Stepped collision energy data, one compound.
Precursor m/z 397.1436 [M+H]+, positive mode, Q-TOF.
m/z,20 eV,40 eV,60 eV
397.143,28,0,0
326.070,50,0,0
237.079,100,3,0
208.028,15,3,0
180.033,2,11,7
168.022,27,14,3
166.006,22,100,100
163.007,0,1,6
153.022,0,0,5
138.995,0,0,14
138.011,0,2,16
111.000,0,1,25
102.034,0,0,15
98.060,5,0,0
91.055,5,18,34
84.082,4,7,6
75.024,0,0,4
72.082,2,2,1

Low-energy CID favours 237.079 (C12H14ClN2O+), whereas high-energy CID favours 166.006 (C8H5ClNO+).
fragments: 326.070 C17H13ClN3O2+, 237.079 C12H14ClN2O+, 208.028 C9H7ClN3O+, 180.033 C8H7ClN3+, 168.022 C8H7ClNO+, 166.006 C8H5ClNO+, 138.995 C7H4ClO+, 138.011 C7H5ClN+
formula: C21H21ClN4O2
smiles: n1oc(Cc2ccccc2)nc1CNc1cc(Cl)ccc1C(=O)N1CCCC1
